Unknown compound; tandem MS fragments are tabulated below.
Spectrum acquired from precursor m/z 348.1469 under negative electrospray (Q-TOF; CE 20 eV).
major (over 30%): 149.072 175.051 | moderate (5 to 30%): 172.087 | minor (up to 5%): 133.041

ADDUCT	[M-H]-
FORMULA	C19H19N5O2
SMILES	CC(=O)Nc1ccc(NC(=O)Nc2nn(-c3ccccc3)cc2C)cc1
